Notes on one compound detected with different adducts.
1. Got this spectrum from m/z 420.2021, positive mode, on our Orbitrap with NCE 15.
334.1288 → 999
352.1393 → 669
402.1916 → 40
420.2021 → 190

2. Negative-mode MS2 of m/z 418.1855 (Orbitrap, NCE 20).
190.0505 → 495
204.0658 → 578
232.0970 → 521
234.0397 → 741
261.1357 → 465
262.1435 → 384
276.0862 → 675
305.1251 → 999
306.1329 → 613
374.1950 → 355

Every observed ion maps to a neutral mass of 419.1948 from 420.2021 as [M+H]+, 419.1928 from 418.1855 as [M-H]-.
Formula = C22H29NO7
Fragments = from the [M-H]- precursor, 306.1329 C16H20NO5-, 305.1251 C16H19NO5-, 276.0862 C14H14NO5-, 234.0397 C11H8NO5-, 204.0658 C11H10NO3-
Class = Organic acids and derivatives > Carboxylic acids and derivatives > Amino acids, peptides, and analogues
Smiles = CCC(C)C(C(=O)O)N1Cc2c(OCC=C(C)C)c(C)c(OC)c(C(=O)O)c2C1=O
